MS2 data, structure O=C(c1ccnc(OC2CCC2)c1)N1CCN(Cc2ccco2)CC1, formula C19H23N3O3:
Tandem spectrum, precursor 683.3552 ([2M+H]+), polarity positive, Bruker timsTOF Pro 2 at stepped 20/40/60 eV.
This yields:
81.0307:15|81.0339:14|220.1083:4|288.1347:5|342.1822:100
CCS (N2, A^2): 277.7
